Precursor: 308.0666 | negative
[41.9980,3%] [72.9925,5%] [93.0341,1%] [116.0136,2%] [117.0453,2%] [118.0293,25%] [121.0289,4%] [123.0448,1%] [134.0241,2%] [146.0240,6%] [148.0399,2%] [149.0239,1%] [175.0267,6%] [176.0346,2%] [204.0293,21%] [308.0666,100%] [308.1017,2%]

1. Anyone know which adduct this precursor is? [M-H]-
2. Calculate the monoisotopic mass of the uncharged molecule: 309.0750
3. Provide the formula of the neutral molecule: C16H11N3O4
4. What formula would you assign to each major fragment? 146.0240 C8H4NO2-, 121.0289 C7H5O2-, 118.0293 C7H4NO-, 41.9980 CNO-
5. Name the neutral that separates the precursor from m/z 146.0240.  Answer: C8H6N2O2
6. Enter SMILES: c1ccnc(-c2cc(NC(=O)c3ccc4c(c3)OCO4)on2)c1
7. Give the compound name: N-[3-(PYRIDIN-2-YL)-1,2-OXAZOL-5-YL]-2H-1,3-BENZODIOXOLE-5-CARBOXAMIDE
8. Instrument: Orbitrap ID-X
9. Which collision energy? stepped or merged NCE 20/45/60
